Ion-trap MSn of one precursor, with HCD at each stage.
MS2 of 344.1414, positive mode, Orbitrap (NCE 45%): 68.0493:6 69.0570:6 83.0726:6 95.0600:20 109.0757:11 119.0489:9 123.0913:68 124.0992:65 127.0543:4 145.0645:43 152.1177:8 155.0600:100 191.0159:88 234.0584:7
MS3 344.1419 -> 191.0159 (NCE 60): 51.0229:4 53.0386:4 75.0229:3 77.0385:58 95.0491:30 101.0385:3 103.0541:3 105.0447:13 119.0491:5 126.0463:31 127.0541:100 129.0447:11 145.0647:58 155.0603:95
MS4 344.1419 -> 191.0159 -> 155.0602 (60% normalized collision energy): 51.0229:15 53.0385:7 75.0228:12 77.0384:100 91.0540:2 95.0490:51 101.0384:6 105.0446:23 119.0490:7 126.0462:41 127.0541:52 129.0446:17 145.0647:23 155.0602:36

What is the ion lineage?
C18H22N3O2S+ -(C8H15N3)-> C10H7O2S+
- Which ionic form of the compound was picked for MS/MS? [M+H]+
- Candidate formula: C18H21N3O2S
- Top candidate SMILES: CCn1cc(CN(C)S(=O)(=O)c2ccc3ccccc3c2)c(C)n1
